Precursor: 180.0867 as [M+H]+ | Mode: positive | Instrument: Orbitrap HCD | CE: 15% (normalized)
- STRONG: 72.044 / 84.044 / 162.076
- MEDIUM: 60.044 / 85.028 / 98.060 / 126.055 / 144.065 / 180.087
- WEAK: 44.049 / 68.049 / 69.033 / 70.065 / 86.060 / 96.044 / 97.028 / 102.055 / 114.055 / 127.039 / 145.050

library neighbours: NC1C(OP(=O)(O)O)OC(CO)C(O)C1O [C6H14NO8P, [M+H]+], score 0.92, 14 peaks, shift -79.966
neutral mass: 179.0794
formula: C6H13NO5
fragments: 162.076 C6H12NO4+; 144.065 C6H10NO3+; 84.044 C4H6NO+; 72.044 C3H6NO+; 60.044 C2H6NO+
np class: Carbohydrates > Aminosugars and aminoglycosides
groups: aldehyde; alcohol; primary amine
name: (2R,3R,4S,5R)-2-amino-3,4,5,6-tetrahydroxyhexanal
smiles: C(=O)C(N)C(O)C(O)C(O)CO
reported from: Escherichia coli
